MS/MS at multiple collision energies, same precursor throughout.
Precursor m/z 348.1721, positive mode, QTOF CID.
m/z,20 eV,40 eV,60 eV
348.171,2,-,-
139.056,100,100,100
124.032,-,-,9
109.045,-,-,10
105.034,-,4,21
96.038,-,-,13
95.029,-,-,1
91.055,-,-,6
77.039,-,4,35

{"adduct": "[M+H]+", "fragments": "139.056 C8H8FO+; 109.045 C7H6F+; 105.034 C7H5O+; 96.038 C6H5F+; 77.039 C6H5+", "formula": "C18H22FN3O3", "smiles": "COc1ccc(CN2CCN(C(=O)c3c(C)noc3C)CC2)cc1F"}
